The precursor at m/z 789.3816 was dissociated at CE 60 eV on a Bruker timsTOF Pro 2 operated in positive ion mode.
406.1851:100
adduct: [2M+Na]+
neutral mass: 383.1957
formula: C20H25N5O3
fragments: 406.1851 C20H25N5NaO3+
